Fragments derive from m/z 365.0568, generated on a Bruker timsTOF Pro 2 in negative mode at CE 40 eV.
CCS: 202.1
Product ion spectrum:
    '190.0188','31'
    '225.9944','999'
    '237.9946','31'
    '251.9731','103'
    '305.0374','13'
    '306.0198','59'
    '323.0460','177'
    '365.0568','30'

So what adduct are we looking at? [M-H]-
Neutral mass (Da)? 366.0650
Formulas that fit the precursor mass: C10H17ClF2N2O8 (-0.2 ppm), C16H16Cl2N4O2 (-2.6 ppm), C14H12ClF5N4 (-8.2 ppm), C18H20ClO2PS (+8.4 ppm); 161 CHNOPSFCl formulas within 10 ppm
Give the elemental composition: C16H16Cl2N4O2
Compute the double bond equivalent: 10
Resolved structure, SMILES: CC(=O)N1CCC(C(=O)Nc2cc(-c3cc(Cl)cc(Cl)c3)[nH]n2)C1
